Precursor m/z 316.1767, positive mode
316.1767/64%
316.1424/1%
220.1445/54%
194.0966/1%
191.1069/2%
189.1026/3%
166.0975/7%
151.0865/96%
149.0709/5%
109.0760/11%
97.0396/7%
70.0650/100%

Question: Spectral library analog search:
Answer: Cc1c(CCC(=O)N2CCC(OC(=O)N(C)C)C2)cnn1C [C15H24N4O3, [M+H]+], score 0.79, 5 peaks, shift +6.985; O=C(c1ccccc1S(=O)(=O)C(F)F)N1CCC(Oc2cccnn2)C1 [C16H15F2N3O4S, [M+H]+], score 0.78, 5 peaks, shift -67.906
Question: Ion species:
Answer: [M+H]+
Question: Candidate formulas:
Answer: C16H21N5O2 (-0.3 ppm), C8H23ClFN9O (-1.2 ppm), C10H27Cl2N7 (-3.4 ppm), C15H25NO6 (+3.9 ppm); 12 CHNOPSFCl formulas within 5 ppm
Question: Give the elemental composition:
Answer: C16H21N5O2
Question: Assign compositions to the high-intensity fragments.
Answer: 220.1445 C12H18N3O+, 166.0975 C8H12N3O+, 151.0865 C8H11N2O+, 109.0760 C6H9N2+, 70.0650 C4H8N+
Question: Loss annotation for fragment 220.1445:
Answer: C4H4N2O
Question: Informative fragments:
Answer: 70.0650 = pyrrolinium (proline/pyrrolidine immonium)
Question: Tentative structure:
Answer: Cc1n[nH]c(C)c1CCC(=O)N1CCC(Oc2cccnn2)C1
Question: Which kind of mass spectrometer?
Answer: Orbitrap ID-X
Question: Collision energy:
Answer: NCE 20
